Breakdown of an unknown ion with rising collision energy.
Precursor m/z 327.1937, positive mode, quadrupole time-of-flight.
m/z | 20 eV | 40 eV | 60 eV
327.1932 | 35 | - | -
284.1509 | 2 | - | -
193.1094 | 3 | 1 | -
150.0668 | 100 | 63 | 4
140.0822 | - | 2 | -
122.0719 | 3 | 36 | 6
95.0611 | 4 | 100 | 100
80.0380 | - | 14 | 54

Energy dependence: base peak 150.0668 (C7H8N3O+) at low CE -> 95.0611 (C5H7N2+) at high CE.
1. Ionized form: [M+H]+
2. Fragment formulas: 150.0668 C7H8N3O+; 122.0719 C6H8N3+; 95.0611 C5H7N2+; 80.0380 C4H4N2+
3. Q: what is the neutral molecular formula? C17H22N6O
4. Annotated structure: CN(C)c1cnc(C(=O)N2CCN(Cc3ccncc3)CC2)cn1
